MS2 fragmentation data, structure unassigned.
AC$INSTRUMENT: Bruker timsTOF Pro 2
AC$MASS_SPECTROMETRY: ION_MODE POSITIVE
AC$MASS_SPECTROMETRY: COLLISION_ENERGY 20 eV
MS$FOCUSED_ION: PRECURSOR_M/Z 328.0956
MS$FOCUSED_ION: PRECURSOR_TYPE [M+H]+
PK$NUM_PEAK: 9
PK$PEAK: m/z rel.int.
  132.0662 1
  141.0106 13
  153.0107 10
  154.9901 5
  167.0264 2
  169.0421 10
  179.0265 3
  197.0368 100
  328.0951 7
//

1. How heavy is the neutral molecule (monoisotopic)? 327.0874
2. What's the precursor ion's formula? C15H19ClNO5+
3. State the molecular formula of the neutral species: C15H18ClNO5
4. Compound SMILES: CCCOc1ccc(Cl)cc1C(=O)N1CCOC(C(=O)O)C1
